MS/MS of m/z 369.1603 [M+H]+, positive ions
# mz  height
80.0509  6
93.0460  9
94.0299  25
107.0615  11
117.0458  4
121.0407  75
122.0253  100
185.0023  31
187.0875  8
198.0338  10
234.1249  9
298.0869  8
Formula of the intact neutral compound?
C16H24N4O4S
Molecular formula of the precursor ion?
C16H25N4O4S+
Which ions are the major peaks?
185.0023 C6H5N2O3S+; 121.0407 C6H5N2O+; 107.0615 C6H7N2+; 94.0299 C5H4NO+; 93.0460 C5H5N2+
double_bond_equivalents:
7
What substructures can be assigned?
amide, methoxy, tertiary amine, sulfonamide, pyridine, pyrrolidine
Give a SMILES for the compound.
COC1CC(CN2CCCC2)N(C(=O)c2ccc(S(N)(=O)=O)nc2)C1
MS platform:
Bruker timsTOF Pro 2
CE:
60 eV
CCS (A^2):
194.2
